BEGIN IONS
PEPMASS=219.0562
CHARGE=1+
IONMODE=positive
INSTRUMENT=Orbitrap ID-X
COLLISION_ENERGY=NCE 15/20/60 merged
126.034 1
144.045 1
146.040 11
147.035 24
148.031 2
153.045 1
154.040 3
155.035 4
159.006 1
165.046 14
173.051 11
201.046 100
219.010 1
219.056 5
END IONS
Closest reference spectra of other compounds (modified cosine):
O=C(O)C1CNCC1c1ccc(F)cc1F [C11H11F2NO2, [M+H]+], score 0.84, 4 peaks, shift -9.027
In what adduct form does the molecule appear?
[M+H]+
Formula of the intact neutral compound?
C11H7FN2O2
Structure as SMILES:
c1(-c2cccc(F)c2C(=O)O)ncccn1
